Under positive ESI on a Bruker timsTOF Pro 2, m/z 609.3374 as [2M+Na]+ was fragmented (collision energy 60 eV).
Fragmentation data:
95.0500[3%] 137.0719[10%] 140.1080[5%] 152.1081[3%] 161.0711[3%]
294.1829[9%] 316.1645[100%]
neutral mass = 293.1739
formula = C15H23N3O3
fragments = 152.1081 C9H14NO+, 140.1080 C8H14NO+, 137.0719 C7H9N2O+, 95.0500 C6H7O+
groups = carboxylic acid, amide, piperidine, pyrazole
smiles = Cc1nn(C)c(C)c1C(=O)N1CCCC(CCC(=O)O)C1
